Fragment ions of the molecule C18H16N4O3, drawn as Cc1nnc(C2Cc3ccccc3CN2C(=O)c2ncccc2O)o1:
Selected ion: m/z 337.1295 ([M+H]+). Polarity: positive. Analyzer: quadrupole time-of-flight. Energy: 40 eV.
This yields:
Dominant, >30% | 132.081
Intermediate, 5-30% | 130.066,94.029,122.024
CCS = 174.9
